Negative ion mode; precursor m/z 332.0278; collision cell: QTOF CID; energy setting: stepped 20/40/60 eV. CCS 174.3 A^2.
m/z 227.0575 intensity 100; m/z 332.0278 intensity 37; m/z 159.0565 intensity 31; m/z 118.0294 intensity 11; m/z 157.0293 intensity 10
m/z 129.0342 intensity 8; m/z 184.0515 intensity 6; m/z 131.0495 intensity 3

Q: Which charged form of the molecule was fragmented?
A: [M-H]-
Q: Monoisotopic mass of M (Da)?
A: 333.0354
Q: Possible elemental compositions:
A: C12H13ClFN3O3S (+0.2 ppm), C13H11N5O2S2 (-1.0 ppm), C12H7N5O7 (+1.6 ppm), C8H17FN3O4PS2 (-9.4 ppm); 92 CHNOPSFCl formulas within 10 ppm
Q: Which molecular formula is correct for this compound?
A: C13H11N5O2S2
Q: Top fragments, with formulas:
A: 184.0515 C10H6N3O-, 159.0565 C9H7N2O-
Q: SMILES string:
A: CSc1nnc(NC(=O)c2cc(-c3ccccc3O)n[nH]2)s1
